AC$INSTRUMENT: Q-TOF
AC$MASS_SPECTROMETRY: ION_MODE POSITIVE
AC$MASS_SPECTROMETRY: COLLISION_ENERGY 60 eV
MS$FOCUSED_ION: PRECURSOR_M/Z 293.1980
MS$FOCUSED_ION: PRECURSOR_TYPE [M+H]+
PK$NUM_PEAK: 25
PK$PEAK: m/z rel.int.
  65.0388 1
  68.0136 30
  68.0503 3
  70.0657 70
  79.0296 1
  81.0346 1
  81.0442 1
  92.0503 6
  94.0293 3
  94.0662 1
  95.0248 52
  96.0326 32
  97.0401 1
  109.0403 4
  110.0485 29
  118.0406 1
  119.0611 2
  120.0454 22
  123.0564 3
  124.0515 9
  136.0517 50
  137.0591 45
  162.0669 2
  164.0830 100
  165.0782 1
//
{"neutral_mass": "292.1899", "precursor_ion": "C15H25N4O2+", "fragments": "164.0830 C8H10N3O+, 136.0517 C6H6N3O+, 96.0326 C4H4N2O+, 95.0248 C4H3N2O+, 70.0657 C4H8N+", "diagnostic_ions": "70.0657 = pyrrolinium (proline/pyrrolidine immonium)", "formula": "C15H24N4O2", "rdbe": "6", "groups": "amide; aniline nitrogen; pyrrolidine; pyrimidine", "smiles": "c1c(OCC)ncnc1N1CCCC1C(=O)N(CC)CC"}
